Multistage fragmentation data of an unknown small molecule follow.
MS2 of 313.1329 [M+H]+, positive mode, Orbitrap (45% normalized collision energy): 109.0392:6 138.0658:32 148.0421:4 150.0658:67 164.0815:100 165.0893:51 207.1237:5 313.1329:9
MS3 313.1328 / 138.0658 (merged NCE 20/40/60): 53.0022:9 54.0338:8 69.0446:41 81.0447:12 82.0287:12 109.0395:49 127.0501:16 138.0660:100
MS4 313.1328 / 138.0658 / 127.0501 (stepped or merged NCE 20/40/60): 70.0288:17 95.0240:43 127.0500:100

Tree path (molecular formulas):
C13H21N4O3S+, minus C7H13NO2S gives C6H8N3O+
MolecularFormula: C13H20N4O3S
Candidate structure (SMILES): COc1ccnc(N2CC(CN(C)S(=O)(=O)C3CC3)C2)n1
Common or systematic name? N-{[1-(4-methoxypyrimidin-2-yl)azetidin-3-yl]methyl}-N-methylcyclopropanesulfonamide
